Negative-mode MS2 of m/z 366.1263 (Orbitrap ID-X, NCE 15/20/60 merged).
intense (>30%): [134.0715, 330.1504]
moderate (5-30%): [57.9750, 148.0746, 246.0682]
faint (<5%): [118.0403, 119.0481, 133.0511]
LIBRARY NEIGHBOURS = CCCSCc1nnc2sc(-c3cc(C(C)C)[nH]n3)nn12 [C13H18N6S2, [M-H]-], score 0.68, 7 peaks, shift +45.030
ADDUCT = [M+Cl]-
FORMULA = C15H21N7S
RDBE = 9
GROUPS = tertiary amine, piperidine, pyrazole
SMILES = CC(C)c1cc(-c2nn3c(CN4CCCCC4)nnc3s2)n[nH]1
